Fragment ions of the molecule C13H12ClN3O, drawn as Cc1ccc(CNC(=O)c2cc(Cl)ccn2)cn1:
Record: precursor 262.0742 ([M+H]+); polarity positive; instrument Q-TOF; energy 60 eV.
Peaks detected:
(77.0392 165) [C6H5+]
(78.0350 33) [C5H4N+]
(79.0417 24) [C5H5N+]
(79.0544 48)
(92.0499 116) [C6H6N+]
(94.0657 40) [C6H8N+]
(106.0658 404) [C7H8N+]
(107.0733 1000) [C7H9N+]
(111.9952 75) [C5H3ClN+]
(114.0107 118) [C5H5ClN+]
(121.0767 21) [C7H9N2+]
(149.0717 272) [C8H9N2O+]
